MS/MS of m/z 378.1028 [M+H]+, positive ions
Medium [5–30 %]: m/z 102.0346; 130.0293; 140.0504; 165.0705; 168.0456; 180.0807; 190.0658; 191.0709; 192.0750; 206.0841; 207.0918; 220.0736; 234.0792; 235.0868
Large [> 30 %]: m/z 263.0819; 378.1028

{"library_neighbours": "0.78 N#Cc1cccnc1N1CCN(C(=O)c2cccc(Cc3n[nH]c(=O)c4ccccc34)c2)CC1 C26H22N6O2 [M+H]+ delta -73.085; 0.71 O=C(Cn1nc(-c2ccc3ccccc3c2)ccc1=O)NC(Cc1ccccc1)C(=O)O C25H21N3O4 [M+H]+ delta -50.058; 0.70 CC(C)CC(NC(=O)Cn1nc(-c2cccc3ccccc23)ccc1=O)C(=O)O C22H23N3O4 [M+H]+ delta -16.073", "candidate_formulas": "C14H19NO11 (-0.8 ppm), C19H15N5O2S (+2.3 ppm), C14H23Cl2F2NO4 (-4.5 ppm), C11H13F6N5O3 (+8.7 ppm); 129 CHNOPSFCl formulas within 10 ppm", "formula": "C19H15N5O2S", "fragments": "263.0819 C16H11N2O2+; 235.0868 C15H11N2O+; 207.0918 C14H11N2+; 206.0841 C14H10N2+", "rdbe": "15", "smiles": "Cc1nnc(NC(=O)c2cc(C3CC3)nc3onc(-c4ccccc4)c23)s1", "instrument": "Bruker timsTOF Pro 2", "collision_energy": "stepped 20/40/60 eV", "ccs": "186.5"}
